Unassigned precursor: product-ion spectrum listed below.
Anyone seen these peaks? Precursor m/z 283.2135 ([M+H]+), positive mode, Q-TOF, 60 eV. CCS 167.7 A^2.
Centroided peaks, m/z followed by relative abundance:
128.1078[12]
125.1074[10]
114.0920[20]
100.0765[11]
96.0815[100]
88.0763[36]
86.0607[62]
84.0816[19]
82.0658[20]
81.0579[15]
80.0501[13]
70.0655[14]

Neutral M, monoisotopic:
282.2056
Write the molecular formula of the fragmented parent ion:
C14H27N4O2+
Which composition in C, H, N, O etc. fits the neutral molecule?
C14H26N4O2
What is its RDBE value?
4
Identify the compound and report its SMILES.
C(c1nnc(C(C)C)o1)N1CCC(N(C)CCO)C1C
